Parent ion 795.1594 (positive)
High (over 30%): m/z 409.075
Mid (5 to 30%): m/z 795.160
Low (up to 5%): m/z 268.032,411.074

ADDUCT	[2M+Na]+
FORMULA	C18H15FN4O3S
INSTRUMENT	Bruker timsTOF Pro 2
COLLISION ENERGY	20/40/60 eV combined
CCS	267.5
